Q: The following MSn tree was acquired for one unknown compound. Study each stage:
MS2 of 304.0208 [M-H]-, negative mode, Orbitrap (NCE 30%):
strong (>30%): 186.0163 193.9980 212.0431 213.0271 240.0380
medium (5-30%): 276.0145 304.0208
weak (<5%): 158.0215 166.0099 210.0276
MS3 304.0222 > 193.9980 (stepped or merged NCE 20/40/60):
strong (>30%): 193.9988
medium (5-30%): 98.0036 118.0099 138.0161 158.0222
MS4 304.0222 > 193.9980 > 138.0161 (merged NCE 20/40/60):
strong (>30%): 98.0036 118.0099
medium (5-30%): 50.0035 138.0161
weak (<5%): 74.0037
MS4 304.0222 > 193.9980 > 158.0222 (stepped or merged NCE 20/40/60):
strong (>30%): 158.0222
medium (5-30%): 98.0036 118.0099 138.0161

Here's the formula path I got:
C10H6ClF3N5O- -(C3H2N4O)-> C7H4ClF3N- -(ClFH2)-> C7H2F2N-
C10H6ClF3N5O- -(C3H2N4O)-> C7H4ClF3N- -(ClH)-> C7H3F3N-
Question: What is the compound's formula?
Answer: C10H7ClF3N5O
Question: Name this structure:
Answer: N-[2-chloro-5-(trifluoromethyl)phenyl]-2-(1H-tetraazol-1-yl)acetamide
Question: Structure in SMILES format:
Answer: O=C(Cn1cnnn1)Nc1cc(C(F)(F)F)ccc1Cl
